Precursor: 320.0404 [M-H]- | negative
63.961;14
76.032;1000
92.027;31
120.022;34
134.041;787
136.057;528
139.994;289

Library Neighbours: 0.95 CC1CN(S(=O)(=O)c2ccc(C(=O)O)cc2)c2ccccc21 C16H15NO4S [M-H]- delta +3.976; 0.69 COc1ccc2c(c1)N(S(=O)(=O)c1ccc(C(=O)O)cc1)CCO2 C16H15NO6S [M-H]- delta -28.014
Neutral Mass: 321.0471
Formula: C15H12FNO4S
Fragments: 139.994 C6H4O2S-, 136.057 C8H7FN-, 134.041 C8H5FN-, 120.022 C7H4O2-, 76.032 C6H4-
Smiles: O=C(O)c1ccc(S(=O)(=O)N2CCc3ccc(F)cc32)cc1
Instrument: Bruker timsTOF Pro 2
Collision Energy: 60 eV
Ccs: 173.1
